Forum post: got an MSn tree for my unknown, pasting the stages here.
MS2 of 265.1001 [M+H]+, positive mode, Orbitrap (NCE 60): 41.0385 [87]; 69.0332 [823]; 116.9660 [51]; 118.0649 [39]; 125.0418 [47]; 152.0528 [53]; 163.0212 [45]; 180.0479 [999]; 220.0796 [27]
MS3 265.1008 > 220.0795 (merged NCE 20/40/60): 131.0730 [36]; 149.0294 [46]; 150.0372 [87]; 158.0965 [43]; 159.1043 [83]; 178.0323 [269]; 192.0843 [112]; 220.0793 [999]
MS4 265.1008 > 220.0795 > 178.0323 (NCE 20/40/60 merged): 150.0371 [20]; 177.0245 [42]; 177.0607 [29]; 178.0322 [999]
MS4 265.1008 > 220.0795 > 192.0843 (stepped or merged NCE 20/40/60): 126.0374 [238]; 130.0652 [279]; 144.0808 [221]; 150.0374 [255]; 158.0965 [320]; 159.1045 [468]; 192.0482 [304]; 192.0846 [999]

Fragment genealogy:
C13H17N2O2S+ -(CH3NO)-> C12H14NOS+ -(C3H6)-> C9H8NOS+
C13H17N2O2S+ -(CH3NO)-> C12H14NOS+ -(CO)-> C11H14NS+
- Molecular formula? C13H16N2O2S
- SMILES: C1CC1C(=O)Nc1sc2c(c1C(N)=O)CCCC2
